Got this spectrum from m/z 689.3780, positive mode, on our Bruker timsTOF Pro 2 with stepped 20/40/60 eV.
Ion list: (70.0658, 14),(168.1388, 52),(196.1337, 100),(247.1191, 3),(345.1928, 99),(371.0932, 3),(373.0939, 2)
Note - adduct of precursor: [2M+H]+
What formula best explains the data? C18H24N4O3
Calculated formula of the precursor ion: C36H49N8O6+
Motif-indicating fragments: 70.0658 = pyrrolinium (proline/pyrrolidine immonium)
Annotated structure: CC(C)(C)CC(=O)N1CCCC1C(=O)Nc1ccc2[nH]c(=O)[nH]c2c1
